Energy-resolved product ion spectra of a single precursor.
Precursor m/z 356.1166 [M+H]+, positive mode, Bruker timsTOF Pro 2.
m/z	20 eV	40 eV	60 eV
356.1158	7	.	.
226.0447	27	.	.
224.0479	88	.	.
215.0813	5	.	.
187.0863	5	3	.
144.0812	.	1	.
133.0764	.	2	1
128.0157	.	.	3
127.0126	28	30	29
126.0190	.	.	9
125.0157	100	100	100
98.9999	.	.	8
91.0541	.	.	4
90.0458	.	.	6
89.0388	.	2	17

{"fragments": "125.0157 C7H6Cl+; 89.0388 C7H5+", "formula": "C19H18ClN3O2", "smiles": "c1ccc(Cl)cc1CNC(=O)CCc1nc(-c2ccc(C)cc2)no1"}
